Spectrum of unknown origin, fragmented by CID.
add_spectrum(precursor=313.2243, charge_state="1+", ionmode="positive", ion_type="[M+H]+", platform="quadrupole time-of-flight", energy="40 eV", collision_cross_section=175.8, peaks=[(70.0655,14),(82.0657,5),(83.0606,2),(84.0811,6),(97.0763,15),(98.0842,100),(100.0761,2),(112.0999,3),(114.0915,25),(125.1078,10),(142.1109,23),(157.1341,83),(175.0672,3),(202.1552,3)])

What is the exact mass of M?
312.2161
Which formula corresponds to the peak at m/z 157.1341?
C8H17N2O+
Identify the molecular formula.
C15H28N4O3
Predicted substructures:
amide; lactam; methoxy; tertiary amine; piperazine
Which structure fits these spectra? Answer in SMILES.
COCCN1CCN(CC(=O)NC2CCCCNC2=O)CC1
